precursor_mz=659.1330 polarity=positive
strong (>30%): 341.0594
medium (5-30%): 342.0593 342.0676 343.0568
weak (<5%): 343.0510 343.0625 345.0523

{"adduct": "[2M+Na]+", "neutral_mass": "318.0708", "formula": "C12H18N2O4S2", "instrument": "Bruker timsTOF Pro 2", "collision_energy": "20 eV", "ccs": "246.6"}
